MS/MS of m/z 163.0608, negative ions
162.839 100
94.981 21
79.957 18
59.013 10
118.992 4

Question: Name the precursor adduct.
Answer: [M-H]-
Question: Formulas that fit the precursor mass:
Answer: C6H12O5 (-2.4 ppm)
Question: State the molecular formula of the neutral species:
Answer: C6H12O5
Question: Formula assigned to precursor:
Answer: C6H11O5-
Question: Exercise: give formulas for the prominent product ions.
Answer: 59.013 C2H3O2-
Question: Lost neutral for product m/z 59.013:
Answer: C4H8O3
Question: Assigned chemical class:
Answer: Organic oxygen compounds > Organooxygen compounds > Carbohydrates and carbohydrate conjugates
Question: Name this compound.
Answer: alpha-L-Rhamnose
Question: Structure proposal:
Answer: C1(C)OC(O)C(O)C(O)C1O
Question: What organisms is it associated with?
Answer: Dipsacus azureus
Question: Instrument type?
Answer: Orbitrap ID-X, MSn scans merged into one pseudo-MS2
Question: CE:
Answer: merged NCE 20/30/40/60
